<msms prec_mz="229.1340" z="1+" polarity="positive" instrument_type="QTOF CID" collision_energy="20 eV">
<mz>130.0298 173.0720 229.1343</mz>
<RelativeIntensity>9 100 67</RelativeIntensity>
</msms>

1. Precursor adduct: [M+H-CH3OH]+
2. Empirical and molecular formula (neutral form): C15H20N2O2
3. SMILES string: COCCN(CC(C)C)C(=O)c1cccc(C#N)c1
